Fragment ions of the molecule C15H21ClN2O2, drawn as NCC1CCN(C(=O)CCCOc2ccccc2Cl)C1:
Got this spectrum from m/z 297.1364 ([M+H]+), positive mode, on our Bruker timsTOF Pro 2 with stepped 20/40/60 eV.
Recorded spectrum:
1) 82.0655	20 [C5H8N+]
2) 84.0816	111 [C5H10N+]
3) 98.0605	22 [C5H8NO+]
4) 99.0923	25 [C5H11N2+]
5) 101.1079	146 [C5H13N2+]
6) 127.0870	26 [C6H11N2O+]
7) 169.1345	999 [C9H17N2O+]
8) 197.0374	25 [C10H10ClO2+]
9) 297.1376	561 [C15H22ClN2O2+]
